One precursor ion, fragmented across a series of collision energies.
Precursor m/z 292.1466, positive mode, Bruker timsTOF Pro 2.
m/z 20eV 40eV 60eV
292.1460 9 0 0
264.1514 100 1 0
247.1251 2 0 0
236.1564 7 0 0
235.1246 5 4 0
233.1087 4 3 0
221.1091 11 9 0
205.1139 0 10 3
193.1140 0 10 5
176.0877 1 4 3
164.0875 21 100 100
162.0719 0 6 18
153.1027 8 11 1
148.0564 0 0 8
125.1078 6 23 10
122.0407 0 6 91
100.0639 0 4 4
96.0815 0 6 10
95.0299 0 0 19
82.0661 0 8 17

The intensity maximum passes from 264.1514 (C14H19FN3O+) at low energy to 164.0875 (C10H11FN+) at high energy.
What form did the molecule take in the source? [M+H]+. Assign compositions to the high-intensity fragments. 264.1514 C14H19FN3O+, 221.1091 C12H14FN2O+, 193.1140 C11H14FN2+, 164.0875 C10H11FN+, 162.0719 C10H9FN+, 153.1027 C8H13N2O+, 125.1078 C7H13N2+, 122.0407 C7H5FN+. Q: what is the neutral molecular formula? C15H18FN3O2. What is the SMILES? O=C1CN(C2CCCN(c3ccccc3F)C2=O)CCN1.
